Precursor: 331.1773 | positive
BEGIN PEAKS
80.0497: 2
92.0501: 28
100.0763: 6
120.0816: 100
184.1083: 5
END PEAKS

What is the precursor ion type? [M+H]+. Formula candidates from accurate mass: C12H25F3N4OS (-0.3 ppm), C17H22N4O3 (+2.5 ppm), C16H27ClN2O3 (-3.0 ppm), C17H22F4N2 (-5.7 ppm), C12H28FN2O5P (-5.9 ppm); 39 CHNOPSFCl formulas within 10 ppm. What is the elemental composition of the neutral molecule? C17H22N4O3. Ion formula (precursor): C17H23N4O3+. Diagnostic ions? 100.0763 = methylene-morpholinium. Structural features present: amide; pyridine; morpholine. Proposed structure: Cc1nnc(C2CN(C(=O)C(C)(C)c3cccnc3)CC(C)O2)o1. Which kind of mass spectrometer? Bruker timsTOF Pro 2. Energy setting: 40 eV. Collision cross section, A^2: 171.4.
